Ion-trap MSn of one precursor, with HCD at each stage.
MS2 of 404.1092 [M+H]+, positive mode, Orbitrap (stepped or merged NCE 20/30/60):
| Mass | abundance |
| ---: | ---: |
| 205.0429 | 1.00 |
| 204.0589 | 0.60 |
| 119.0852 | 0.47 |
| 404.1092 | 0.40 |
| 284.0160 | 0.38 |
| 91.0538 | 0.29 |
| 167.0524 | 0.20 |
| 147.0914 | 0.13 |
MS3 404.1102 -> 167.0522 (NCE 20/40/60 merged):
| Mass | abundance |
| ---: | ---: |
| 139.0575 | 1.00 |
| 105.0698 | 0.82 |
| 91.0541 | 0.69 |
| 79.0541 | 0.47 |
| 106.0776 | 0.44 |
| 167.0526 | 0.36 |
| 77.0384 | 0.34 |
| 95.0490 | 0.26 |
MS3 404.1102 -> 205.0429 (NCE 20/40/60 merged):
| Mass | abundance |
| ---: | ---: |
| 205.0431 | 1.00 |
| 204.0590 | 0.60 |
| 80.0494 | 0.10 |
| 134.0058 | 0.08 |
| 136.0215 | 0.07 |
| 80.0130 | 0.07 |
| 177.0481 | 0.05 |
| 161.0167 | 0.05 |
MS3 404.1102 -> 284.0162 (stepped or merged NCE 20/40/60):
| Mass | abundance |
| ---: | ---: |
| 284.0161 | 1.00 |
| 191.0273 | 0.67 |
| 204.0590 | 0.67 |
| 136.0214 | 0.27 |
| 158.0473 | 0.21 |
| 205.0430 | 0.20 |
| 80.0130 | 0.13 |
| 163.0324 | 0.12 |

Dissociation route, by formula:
C19H22N3O3S2+ -(C10H11N3O2S)-> C9H11OS+
C19H22N3O3S2+ -(C9H13NO2S)-> C10H9N2OS+
formula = C19H21N3O3S2
smiles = Cc1cc(C)c(S(=O)(=O)NCCn2nc(-c3cccs3)ccc2=O)cc1C
